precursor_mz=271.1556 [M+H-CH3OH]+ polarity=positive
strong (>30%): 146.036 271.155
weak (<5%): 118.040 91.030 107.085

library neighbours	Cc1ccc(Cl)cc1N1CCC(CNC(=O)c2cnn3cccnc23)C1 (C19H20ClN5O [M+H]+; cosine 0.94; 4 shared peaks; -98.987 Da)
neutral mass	302.1743
formula	C16H22N4O2
precursor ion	C15H19N4O+
smiles	COCCC1(CNC(=O)c2cnn3ncccc23)CCCC1
name	N-{[1-(2-methoxyethyl)cyclopentyl]methyl}pyrazolo[1,5-b]pyridazine-3-carboxamide
instrument	Bruker timsTOF Pro 2
collision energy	20/40/60 eV combined
ccs	164.5
